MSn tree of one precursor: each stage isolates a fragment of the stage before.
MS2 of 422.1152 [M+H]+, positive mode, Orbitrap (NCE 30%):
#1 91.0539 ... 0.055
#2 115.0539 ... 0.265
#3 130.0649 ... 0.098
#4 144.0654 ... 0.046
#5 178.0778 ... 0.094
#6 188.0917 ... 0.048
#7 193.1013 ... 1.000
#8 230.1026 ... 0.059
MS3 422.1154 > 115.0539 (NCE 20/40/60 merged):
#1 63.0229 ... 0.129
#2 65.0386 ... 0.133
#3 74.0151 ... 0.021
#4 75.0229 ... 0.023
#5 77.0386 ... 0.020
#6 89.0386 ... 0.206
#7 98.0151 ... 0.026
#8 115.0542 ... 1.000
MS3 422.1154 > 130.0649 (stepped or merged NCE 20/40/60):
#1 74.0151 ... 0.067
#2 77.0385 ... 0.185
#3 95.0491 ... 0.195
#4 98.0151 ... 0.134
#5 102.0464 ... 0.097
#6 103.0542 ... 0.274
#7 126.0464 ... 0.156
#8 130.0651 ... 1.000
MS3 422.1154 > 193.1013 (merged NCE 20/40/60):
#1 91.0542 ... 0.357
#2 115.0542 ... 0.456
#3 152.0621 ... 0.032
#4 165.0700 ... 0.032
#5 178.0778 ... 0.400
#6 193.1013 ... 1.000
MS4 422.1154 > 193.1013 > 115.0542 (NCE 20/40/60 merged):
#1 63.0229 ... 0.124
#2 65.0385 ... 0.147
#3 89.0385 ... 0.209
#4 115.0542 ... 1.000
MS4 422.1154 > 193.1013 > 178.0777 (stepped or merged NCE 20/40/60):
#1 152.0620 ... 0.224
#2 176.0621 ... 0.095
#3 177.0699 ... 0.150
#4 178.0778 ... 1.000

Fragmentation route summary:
C20H19F3N3O2S+ -(C11H12F3N3O2S)-> C9H7+
C20H19F3N3O2S+ -(C11H11F3N2O2S)-> C9H8N+
C20H19F3N3O2S+ -(C5H6F3N3O2S)-> C15H13+ -(C6H6)-> C9H7+
C20H19F3N3O2S+ -(C5H6F3N3O2S)-> C15H13+ -(CH3)-> C14H10+
1. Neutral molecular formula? C20H18F3N3O2S
2. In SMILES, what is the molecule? Cn1cc(S(=O)(=O)N2Cc3ccccc3C(c3ccccc3)C2)c(C(F)(F)F)n1
